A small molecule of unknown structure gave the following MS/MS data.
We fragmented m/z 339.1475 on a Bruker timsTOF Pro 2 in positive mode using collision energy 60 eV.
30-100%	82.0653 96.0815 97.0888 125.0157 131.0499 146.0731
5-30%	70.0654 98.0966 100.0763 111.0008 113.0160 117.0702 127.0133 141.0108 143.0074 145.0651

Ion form [M+H]+; neutral M computed as 339.1475 - 1.0073 = 338.1402.
54 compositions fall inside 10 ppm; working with C17H23ClN2O3 (+1.5 ppm; RDBE 7).
Assigned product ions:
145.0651 C10H9O+, loss of C7H15ClN2O2
141.0108 C7H6ClO+, loss of C10H18N2O2
131.0499 C9H7O+, loss of C8H17ClN2O2
125.0157 C7H6Cl+, loss of C10H18N2O3; chlorobenzyl
117.0702 C9H9+, loss of C8H15ClN2O3
111.0008 C6H4Cl+, loss of C11H20N2O3
97.0888 C6H11N+, loss of C11H13ClNO3
96.0815 C6H10N+, loss of C11H14ClNO3
82.0653 C5H8N+, loss of C12H16ClNO3
Compound: 2-[4-(2-chlorophenoxy)piperidin-1-yl]-1-(morpholin-4-yl)ethan-1-one. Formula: C17H23ClN2O3. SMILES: O=C(CN1CCC(Oc2ccccc2Cl)CC1)N1CCOCC1.
